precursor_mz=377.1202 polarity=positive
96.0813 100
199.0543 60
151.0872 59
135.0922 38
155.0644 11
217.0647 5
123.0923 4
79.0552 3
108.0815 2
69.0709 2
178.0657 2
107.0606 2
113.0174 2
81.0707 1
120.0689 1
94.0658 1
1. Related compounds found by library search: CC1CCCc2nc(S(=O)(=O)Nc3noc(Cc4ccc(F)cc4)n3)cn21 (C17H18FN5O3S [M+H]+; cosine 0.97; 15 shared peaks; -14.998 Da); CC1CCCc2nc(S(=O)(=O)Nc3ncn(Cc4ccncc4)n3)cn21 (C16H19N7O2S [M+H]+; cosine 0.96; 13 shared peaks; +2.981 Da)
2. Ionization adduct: [M+H]+
3. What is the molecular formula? C16H17FN6O2S
4. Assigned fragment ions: 135.0922 C8H11N2+
5. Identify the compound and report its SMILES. CC1CCCc2nc(S(=O)(=O)Nc3ncn(-c4ccc(F)cc4)n3)cn21
6. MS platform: Bruker timsTOF Pro 2
7. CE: 40 eV
8. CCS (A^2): 190.4
